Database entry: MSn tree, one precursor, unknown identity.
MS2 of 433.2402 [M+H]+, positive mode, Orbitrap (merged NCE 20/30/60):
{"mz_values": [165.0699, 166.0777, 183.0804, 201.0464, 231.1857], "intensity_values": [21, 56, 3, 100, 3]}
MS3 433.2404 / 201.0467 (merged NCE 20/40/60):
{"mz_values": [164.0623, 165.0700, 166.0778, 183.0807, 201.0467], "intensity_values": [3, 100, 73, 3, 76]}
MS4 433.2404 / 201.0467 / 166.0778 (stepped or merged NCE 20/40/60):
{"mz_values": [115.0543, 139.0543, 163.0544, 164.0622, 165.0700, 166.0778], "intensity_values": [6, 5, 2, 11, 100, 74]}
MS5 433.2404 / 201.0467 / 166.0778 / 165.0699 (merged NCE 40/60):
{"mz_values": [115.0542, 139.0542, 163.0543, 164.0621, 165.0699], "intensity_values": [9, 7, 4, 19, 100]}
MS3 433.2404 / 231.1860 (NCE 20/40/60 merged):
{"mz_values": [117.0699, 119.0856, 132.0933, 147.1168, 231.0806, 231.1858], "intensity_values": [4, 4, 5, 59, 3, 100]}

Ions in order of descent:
C28H34ClN2+, minus C15H24N2 gives C13H10Cl+, minus Cl gives C13H10+, minus H gives C13H9+
C28H34ClN2+, minus C13H11Cl gives C15H23N2+
Formula: C28H33ClN2
Class: Benzene and substituted derivatives / Diphenylmethanes
Smiles: CC(C)(C)c1ccc(CN2CCN(C(c3ccccc3)c3ccc(Cl)cc3)CC2)cc1
Name: Buclizine
